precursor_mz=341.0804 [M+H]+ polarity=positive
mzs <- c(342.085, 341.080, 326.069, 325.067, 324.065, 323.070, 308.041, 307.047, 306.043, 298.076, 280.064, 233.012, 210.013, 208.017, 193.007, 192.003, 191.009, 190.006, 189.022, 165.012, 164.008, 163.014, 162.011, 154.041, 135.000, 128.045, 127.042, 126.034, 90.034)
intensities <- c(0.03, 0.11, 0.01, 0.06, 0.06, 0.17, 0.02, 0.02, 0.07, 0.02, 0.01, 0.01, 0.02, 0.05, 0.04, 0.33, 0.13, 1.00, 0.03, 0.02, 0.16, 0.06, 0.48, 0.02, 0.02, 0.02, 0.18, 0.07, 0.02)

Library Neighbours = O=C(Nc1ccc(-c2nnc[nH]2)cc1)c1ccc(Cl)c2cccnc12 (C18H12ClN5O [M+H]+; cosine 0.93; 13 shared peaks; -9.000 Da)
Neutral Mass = 340.0727
Candidate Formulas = C17H13ClN4O2 (+1.2 ppm), C22H12O4 (-1.3 ppm), C9H17ClF4N4OS (-4.8 ppm), C9H20Cl2F2N4OS (+8.3 ppm), C20H9FN4O (-8.6 ppm); 115 CHNOPSFCl formulas within 10 ppm
Formula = C17H13ClN4O2
Smiles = NC(=O)Nc1cccc(NC(=O)c2cc(Cl)cc3cccnc23)c1
Instrument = Bruker timsTOF Pro 2
Collision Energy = stepped 20/40/60 eV
Ccs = 175.8
